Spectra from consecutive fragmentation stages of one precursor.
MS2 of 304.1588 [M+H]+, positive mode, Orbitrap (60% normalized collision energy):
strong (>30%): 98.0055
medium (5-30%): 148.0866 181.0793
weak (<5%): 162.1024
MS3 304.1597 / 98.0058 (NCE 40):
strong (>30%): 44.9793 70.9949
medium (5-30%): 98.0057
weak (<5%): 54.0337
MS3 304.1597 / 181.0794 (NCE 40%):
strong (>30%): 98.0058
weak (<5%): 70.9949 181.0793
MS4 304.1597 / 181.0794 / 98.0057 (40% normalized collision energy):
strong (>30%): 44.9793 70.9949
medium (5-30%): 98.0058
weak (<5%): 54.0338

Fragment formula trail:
C15H22N5S+, minus C11H18N4 gives C4H4NS+
C15H22N5S+, minus C6H9N3 gives C9H13N2S+, minus C5H9N gives C4H4NS+
formula: C15H21N5S
smiles: Cc1cnc(N(C)C2CCCN(Cc3cncs3)C2)nc1
